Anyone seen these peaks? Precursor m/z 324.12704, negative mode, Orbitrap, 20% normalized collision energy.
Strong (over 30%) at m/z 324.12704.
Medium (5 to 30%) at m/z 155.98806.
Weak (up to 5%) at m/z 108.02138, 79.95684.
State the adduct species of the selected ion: [M-H]-. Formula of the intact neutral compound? C16H23NO4S. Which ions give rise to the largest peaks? 155.98806 C6H4O3S-. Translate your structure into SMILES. CC1CCC(N(C)C(=O)CS(=O)(=O)c2ccc(O)cc2)CC1.
